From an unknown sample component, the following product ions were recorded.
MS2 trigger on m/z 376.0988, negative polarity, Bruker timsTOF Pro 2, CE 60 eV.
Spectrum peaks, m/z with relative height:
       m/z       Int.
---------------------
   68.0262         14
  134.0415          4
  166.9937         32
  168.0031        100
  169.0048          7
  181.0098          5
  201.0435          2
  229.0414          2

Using [M-H]-, the arithmetic 376.0988 + 1.0073 gives 377.1061 Da for M.
Elemental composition C17H17ClFN5O2 (+1.6 ppm, RDBE 11), picked from 122 formulas within 10 ppm.
Proposed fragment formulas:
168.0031 C8H4ClFN-, loss of C9H12N4O2
166.9937 C8H3ClFN-, loss of C9H13N4O2
134.0415 C8H5FN-, loss of C9H11ClN4O2
68.0262 C2H2N3-, loss of C15H14ClFN2O2
Substructure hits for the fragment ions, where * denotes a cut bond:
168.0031 *c1[nH]c2ccc(F)cc2c1Cl
166.9937 *c1[nH]c2ccc(F)cc2c1Cl
134.0415 *c1[nH]c2ccc(F)cc2c1*
68.0262 *n1ccnn1
Identified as O=C(c1[nH]c2ccc(F)cc2c1Cl)N1CCCC(O)(Cn2ccnn2)C1 (molecular formula C17H17ClFN5O2).
